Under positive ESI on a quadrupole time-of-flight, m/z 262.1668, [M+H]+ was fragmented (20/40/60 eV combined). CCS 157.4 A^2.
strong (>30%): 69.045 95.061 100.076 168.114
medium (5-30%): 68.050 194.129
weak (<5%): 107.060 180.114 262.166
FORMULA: C13H19N5O
SMILES: COC1CC(c2ncc[nH]2)N(Cc2c[nH]nc2C)C1
